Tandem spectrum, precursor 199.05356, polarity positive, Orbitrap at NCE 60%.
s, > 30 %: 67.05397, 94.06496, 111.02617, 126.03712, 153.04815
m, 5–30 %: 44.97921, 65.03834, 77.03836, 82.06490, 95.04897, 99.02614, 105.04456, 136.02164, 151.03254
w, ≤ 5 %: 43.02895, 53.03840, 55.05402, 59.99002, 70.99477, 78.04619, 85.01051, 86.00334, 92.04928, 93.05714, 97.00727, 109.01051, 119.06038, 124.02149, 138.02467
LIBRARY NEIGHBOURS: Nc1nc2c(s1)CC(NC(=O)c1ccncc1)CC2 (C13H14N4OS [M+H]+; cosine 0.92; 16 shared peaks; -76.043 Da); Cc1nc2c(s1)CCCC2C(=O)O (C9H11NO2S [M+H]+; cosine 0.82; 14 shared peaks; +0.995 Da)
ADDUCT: [M+H]+
NEUTRAL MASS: 198.0463
FORMULA: C8H10N2O2S
NEUTRAL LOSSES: CH2O2 (formic acid (or H2O + CO)) to 153.04815
SMILES: Nc1nc2c(s1)CCCC2C(=O)O
